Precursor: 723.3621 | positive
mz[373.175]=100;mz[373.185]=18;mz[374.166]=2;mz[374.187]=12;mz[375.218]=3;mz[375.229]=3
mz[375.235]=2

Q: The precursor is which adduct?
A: [2M+Na]+
Q: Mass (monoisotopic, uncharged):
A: 350.1855
Q: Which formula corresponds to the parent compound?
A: C19H22N6O
Q: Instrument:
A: Bruker timsTOF Pro 2
Q: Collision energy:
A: 20 eV
